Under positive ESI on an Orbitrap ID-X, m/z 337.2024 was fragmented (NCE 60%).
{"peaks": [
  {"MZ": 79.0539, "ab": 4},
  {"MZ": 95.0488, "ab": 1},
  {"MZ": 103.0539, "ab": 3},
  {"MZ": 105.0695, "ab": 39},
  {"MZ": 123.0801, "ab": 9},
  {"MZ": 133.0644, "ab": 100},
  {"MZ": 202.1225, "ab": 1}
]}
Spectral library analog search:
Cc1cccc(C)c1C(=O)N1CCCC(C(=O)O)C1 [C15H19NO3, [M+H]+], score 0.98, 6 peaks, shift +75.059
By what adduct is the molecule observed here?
[M+H]+
Neutral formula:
C20H24N4O
Determine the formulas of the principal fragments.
133.0644 C9H9O+; 105.0695 C8H9+
Write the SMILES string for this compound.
Cc1ccc(C(=O)N2CCN(c3ccc(C4CC4)nn3)CC2)c(C)c1
